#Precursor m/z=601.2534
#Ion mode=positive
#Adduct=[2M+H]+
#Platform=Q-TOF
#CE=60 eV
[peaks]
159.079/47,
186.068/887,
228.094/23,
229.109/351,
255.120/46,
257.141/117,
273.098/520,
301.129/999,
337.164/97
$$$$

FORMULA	C15H16N4O3
FRAGMENTS	301.129 C15H17N4O3+, 273.098 C13H13N4O3+, 257.141 C14H17N4O+, 229.109 C12H13N4O+, 186.068 C10H8N3O+
SMILES	c1(C)cc(C(=O)NC2(C(=O)O)CCC2)ccc1-n1cncn1
